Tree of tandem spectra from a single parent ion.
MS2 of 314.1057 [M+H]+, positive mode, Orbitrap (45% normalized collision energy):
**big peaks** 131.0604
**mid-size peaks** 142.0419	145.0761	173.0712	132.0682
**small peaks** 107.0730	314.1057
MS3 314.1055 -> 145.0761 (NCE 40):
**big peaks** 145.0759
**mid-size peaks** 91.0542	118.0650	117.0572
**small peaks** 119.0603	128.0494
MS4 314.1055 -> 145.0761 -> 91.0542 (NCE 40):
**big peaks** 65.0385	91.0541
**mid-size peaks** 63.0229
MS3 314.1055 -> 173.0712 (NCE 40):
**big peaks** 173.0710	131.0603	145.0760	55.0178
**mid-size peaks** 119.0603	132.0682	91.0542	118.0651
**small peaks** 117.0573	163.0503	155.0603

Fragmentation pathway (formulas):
C17H17ClN3O+ -(C8H8ClNO)-> C9H9N2+ -(C2H2N2)-> C7H7+
C17H17ClN3O+ -(C7H8ClN)-> C10H9N2O+
Molecular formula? C17H16ClN3O
Structure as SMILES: C(=O)(CCc1ccc2nc[nH]c2c1)Nc1ccc(C)c(Cl)c1
State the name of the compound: 3-(1H-1,3-BENZODIAZOL-5-YL)-N-(3-CHLORO-4-METHYLPHENYL)PROPANAMIDE
